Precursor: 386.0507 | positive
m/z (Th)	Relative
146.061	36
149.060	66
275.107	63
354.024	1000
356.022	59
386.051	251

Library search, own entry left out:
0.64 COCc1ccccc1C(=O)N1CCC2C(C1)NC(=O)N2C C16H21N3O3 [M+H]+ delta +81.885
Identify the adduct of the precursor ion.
[M+H]+
Which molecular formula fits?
C18H16BrN3O2
Major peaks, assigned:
354.024 C17H13BrN3O+; 275.107 C17H13N3O+; 149.060 C9H9O2+; 146.061 C9H8NO+
Notes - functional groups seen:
amide; methoxy; benzene ring; pyrazole; aryl bromide
Enter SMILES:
n1cc(NC(=O)c2cccc(COC)c2)cn1-c1ccccc1Br
Instrument:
Bruker timsTOF Pro 2
Energy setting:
20 eV
CCS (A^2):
190.4
